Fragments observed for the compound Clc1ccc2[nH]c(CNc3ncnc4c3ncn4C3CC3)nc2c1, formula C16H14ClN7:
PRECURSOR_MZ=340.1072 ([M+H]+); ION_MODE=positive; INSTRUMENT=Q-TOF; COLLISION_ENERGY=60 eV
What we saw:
- STRONG [above 30% of base peak]: 138.011 165.022
- MEDIUM [5-30%]: 102.034 111.000 119.035 129.045 136.062 159.067 176.093
- WEAK [below 5%]: 75.023 130.053 135.054 148.062 153.021 188.094
Ion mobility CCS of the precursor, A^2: 182.6
